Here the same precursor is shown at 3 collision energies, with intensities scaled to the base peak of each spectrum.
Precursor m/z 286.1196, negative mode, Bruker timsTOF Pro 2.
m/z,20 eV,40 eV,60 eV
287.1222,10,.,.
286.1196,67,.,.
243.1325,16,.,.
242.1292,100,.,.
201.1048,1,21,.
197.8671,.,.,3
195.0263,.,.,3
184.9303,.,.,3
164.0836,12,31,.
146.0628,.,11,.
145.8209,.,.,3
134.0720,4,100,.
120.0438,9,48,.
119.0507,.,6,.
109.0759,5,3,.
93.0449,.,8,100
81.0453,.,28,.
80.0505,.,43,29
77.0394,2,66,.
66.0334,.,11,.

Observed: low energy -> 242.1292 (C14H16N3O-) base peak; high energy -> 93.0449 (C5H5N2-) base peak.
Which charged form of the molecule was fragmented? [M-H]-. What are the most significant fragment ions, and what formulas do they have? 242.1292 C14H16N3O-; 164.0836 C8H10N3O-; 146.0628 C9H8NO-; 134.0720 C7H8N3-; 93.0449 C5H5N2-; 81.0453 C4H5N2-; 80.0505 C5H6N-; 77.0394 C6H5-. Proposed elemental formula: C15H17N3O3. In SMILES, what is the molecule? C(CNC(=O)c1cccc(C(=O)O)c1)Cc1cnn(C)c1.
